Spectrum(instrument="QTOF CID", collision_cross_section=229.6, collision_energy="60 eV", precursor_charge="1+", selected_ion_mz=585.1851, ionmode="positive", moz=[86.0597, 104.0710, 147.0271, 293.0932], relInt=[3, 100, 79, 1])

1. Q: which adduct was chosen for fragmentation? [2M+H]+
2. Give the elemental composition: C14H16N2O3S
3. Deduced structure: O=C(NCc1cc2ccccc2s1)NC1COCC1O
